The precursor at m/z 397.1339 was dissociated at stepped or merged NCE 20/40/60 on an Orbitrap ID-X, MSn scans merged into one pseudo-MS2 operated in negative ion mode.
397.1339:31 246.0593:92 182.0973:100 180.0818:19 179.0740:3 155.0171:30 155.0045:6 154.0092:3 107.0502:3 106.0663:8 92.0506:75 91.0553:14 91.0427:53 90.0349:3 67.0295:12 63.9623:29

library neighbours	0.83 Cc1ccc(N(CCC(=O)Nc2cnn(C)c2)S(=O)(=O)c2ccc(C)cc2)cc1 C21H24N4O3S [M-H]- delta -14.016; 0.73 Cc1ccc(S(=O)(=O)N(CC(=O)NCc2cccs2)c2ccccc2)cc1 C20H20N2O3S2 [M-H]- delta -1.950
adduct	[M-H]-
formula	C20H22N4O3S
smiles	c1(C(=O)NCCCn2ccnc2)ccccc1NS(=O)(=O)c1ccc(C)cc1
